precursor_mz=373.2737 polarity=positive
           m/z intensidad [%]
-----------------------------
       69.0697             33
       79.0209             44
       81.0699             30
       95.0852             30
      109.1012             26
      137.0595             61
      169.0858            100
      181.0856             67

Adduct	[M+H-H2O]+
Candidate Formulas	C24H38O4 (-0.1 ppm), C19H39ClN4O2 (+2.1 ppm), C15H32F2N10 (-2.5 ppm), C17H35F5N4 (-3.1 ppm), C25H39FS (+3.4 ppm); 11 CHNOPSFCl formulas within 5 ppm
Formula	C24H38O4
Diagnostic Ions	69.0697 = prenyl cation
Rdbe	6
Class	Lipids and lipid-like molecules > Prenol lipids
Np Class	Terpenoids > Meroterpenoids > Prenyl quinone meroterpenoids
Smiles	COC1=C(OC)C(O)C(CC=C(C)CCC=C(C)CCC=C(C)C)C(C)C1=O
Name	antroquinonol
Reported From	Taiwanofungus camphoratus
Instrument	Orbitrap ID-X
Collision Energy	30% (normalized)
